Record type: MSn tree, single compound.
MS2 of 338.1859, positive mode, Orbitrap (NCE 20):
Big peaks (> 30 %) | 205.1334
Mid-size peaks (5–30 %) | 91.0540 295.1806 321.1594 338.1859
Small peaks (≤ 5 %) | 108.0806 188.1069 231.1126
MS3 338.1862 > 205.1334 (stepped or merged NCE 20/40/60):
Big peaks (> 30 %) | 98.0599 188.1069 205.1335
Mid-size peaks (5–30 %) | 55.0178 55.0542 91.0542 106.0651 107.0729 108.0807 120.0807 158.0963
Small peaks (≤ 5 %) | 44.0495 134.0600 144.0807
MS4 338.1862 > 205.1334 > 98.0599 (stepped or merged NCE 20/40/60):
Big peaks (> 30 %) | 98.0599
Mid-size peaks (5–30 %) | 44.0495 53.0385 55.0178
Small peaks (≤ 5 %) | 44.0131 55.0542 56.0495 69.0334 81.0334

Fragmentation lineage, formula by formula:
C20H24N3O2+ -(C8H7NO)-> C12H17N2O+ -(C7H9N)-> C5H8NO+
Precursor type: [M+H]+
State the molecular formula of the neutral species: C20H23N3O2
Resolved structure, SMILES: c1cc(C)ccc1N1CC(CNC(=O)NCc2ccccc2)CC1=O
